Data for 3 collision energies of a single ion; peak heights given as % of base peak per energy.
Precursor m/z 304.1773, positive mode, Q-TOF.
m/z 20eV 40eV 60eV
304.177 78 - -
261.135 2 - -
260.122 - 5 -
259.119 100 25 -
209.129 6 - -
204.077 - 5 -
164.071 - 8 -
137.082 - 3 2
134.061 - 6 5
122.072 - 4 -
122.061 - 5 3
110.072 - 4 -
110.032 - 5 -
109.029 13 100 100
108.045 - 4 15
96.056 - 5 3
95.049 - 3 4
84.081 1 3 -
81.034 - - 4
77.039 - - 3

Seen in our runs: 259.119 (C13H15N4O2+) tops the low-energy scan, 109.029 (C6H5O2+) tops the high-energy scan.
Q: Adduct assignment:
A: [M+H]+
Q: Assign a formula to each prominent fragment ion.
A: 259.119 C13H15N4O2+, 109.029 C6H5O2+, 108.045 C6H6NO+
Q: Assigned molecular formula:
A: C15H21N5O2
Q: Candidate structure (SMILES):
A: Cc1cocc1C(=O)N1Cc2nnc(C)n2CC1CN(C)C
